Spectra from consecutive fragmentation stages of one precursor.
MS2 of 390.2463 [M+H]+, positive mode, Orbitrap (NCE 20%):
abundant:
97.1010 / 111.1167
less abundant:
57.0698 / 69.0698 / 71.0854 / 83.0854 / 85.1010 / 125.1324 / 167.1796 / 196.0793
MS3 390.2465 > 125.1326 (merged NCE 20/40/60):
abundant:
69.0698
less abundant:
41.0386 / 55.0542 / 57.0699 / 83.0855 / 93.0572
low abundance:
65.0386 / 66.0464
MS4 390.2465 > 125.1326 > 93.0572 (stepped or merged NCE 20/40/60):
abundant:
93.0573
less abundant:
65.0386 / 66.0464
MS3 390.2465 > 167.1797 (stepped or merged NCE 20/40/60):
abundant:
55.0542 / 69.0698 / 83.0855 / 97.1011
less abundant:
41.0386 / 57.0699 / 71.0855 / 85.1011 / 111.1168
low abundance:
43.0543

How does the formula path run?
C23H36NO2S+ -(C14H19NO2S)-> C9H17+
C23H36NO2S+ -(C11H13NO2S)-> C12H23+
1. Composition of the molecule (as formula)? C23H35NO2S
2. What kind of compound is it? Benzene and substituted derivatives / Anilides
3. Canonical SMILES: CCC(CC)CC1(C(=O)Nc2ccccc2SC(=O)C(C)C)CCCCC1
4. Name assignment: Dalcetrapib
